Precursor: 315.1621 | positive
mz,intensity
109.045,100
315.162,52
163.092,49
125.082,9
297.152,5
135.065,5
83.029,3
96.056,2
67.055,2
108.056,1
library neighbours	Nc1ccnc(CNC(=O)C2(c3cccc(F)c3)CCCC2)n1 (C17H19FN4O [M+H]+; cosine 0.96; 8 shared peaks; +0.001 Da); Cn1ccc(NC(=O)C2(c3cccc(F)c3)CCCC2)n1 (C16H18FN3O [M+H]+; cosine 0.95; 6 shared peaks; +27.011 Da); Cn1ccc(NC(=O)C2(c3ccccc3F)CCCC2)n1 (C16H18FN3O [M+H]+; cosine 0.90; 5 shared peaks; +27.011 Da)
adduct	[M+H]+
candidate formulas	C17H19FN4O (+1.7 ppm), C10H27N4O3PS (+2.1 ppm), C20H18N4 (+5.3 ppm), C14H29ClFO2P (-9.4 ppm), C15H29Cl2FO (-9.9 ppm); 35 CHNOPSFCl formulas within 10 ppm
formula	C17H19FN4O
precursor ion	C17H20FN4O+
fragments	297.152 C17H18FN4+; 163.092 C11H12F+; 135.065 C6H7N4+; 125.082 C5H9N4+; 109.045 C7H6F+
smiles	Nc1ccnc(CNC(=O)C2(c3ccc(F)cc3)CCCC2)n1
instrument	Bruker timsTOF Pro 2
collision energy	20/40/60 eV combined
ccs	176.7
